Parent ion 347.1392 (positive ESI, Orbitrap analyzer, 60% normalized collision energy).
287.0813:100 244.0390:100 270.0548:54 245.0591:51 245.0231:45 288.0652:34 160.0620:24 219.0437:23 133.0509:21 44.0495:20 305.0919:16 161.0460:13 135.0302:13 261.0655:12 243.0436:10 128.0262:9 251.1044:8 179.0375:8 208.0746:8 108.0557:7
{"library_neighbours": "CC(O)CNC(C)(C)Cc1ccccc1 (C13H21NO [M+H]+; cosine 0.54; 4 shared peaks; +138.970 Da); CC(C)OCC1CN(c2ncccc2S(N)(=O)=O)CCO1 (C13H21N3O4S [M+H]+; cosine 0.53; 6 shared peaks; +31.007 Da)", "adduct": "[M+H]+", "formula": "C16H19ClN6O", "class": "Organoheterocyclic compounds > Imidazopyrimidines > Purines and purine derivatives", "smiles": "c1(NCCO)nc(Nc2cccc(Cl)c2)c2ncn(C(C)C)c2n1"}
